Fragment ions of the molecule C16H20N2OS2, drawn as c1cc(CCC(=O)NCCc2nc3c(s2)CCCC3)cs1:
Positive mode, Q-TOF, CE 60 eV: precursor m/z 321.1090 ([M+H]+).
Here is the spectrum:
strong (>30%): 138.0380 [C7H8NS+] 166.0692 [C9H12NS+]
medium (5-30%): 77.0400 79.0554 97.0116 [C5H5S+] 111.0272 [C6H7S+] 113.0428 [C6H9S+] 154.0694 [C8H12NS+]
weak (<5%): 85.0118 [C4H5S+] 124.0225 [C6H6NS+] 126.0376 [C6H8NS+]
